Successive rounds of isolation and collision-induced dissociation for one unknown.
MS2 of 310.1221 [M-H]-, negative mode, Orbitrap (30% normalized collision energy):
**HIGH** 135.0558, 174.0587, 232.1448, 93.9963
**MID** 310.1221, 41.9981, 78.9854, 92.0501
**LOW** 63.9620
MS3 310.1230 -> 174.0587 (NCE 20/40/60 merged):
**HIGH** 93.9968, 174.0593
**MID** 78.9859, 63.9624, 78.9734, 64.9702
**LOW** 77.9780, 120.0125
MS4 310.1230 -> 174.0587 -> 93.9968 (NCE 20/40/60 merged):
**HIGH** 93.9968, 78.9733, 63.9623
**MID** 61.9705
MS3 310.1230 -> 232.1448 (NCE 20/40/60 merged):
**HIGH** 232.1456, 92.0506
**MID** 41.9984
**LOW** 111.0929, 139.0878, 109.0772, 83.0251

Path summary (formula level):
C14H20N3O3S- -(C7H8N2O)-> C7H12NO2S- -(C6H8)-> CH4NO2S-
C14H20N3O3S- -(CH2O2S)-> C13H18N3O-
{"formula": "C14H21N3O3S", "smiles": "O=C(NCC1CCN(S(C)(=O)=O)CC1)c1cccnc1C"}
